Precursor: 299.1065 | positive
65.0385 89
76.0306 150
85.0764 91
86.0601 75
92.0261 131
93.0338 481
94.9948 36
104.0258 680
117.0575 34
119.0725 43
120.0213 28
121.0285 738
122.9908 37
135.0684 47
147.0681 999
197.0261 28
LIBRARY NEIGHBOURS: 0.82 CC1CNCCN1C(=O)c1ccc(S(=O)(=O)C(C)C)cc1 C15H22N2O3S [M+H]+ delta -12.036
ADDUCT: [M+H]+
FORMULA: C13H18N2O4S
PRECURSOR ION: C13H19N2O4S+
GROUPS: amide; sulfone; benzene ring
SMILES: C(C)(=O)NCCNC(=O)c1ccc(S(=O)(=O)CC)cc1
NAME: N-(2-{[4-(ethanesulfonyl)phenyl]formamido}ethyl)acetamide
INSTRUMENT: Bruker timsTOF Pro 2
COLLISION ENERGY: 60 eV
CCS: 175.5
